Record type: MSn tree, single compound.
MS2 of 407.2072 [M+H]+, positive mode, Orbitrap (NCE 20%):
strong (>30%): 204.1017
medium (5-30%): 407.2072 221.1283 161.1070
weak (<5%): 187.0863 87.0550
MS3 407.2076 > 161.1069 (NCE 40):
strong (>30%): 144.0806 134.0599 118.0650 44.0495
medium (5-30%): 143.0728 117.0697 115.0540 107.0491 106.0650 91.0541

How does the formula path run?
C23H27N4O3+ -(C13H14N2O3)-> C10H13N2+
FORMULA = C23H26N4O3
SMILES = CCOc1ccc(N2CC(NC(=O)NCCn3ccc4ccccc43)CC2=O)cc1
